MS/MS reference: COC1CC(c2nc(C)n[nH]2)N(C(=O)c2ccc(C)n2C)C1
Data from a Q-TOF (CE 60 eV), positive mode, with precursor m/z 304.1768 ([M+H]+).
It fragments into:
(65.039, 2) C5H5+, (67.055, 7) C5H7+, (77.039, 5) C6H5+, (78.034, 3) C5H4N+, (93.058, 4) C6H7N+, (94.066, 24) C6H8N+, (110.072, 11) C5H8N3+, (122.061, 100) C7H8NO+
